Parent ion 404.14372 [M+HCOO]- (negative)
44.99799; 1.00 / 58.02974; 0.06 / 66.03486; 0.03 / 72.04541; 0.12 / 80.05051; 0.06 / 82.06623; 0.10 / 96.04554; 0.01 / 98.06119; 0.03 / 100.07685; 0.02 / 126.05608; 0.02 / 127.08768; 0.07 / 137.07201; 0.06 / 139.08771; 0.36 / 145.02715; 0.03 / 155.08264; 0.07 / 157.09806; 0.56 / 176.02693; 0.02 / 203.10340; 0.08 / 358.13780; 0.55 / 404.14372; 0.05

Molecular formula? C16H20F3N3O3. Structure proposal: CNC(=O)CC1CN(C(=O)NCc2cccc(C(F)(F)F)c2)CC1O. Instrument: Orbitrap ID-X, MSn scans merged into one pseudo-MS2. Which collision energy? merged NCE 15/20/40/60.
